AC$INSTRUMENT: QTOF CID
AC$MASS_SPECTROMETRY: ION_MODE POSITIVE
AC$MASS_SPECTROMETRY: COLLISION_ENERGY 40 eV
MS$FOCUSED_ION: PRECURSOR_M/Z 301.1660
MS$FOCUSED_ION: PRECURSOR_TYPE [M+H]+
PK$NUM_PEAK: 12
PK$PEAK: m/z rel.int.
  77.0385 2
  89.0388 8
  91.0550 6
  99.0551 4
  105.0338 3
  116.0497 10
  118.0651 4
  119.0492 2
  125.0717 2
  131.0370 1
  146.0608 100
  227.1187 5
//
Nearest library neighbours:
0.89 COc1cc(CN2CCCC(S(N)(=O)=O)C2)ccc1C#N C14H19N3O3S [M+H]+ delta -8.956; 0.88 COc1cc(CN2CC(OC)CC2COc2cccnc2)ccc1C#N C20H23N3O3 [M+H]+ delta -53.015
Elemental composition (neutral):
C16H20N4O2
Structurally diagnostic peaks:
91.0550 = benzyl/tropylium, 77.0385 = phenyl
Any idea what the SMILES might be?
COc1cc(CN2CCC3C(C2)NC(=O)N3C)ccc1C#N
Known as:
4-{[(3aR,7aS)-1-methyl-2-oxo-octahydro-1H-imidazo[4,5-c]pyridin-5-yl]methyl}-2-methoxybenzonitrile
